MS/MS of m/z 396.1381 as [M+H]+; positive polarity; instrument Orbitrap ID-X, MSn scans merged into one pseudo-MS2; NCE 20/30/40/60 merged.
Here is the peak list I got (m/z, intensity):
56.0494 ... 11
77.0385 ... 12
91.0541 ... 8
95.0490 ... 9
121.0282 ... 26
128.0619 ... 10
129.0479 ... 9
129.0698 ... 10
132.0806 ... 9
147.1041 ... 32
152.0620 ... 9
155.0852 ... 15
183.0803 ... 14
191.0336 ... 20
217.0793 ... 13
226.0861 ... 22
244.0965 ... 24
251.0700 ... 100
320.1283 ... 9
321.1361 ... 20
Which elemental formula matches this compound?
C21H21N3O3S
Suggested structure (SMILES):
CCC(CC(c1ccccc1)c1c(O)c2ccccc2oc1=O)=NNC(N)=S
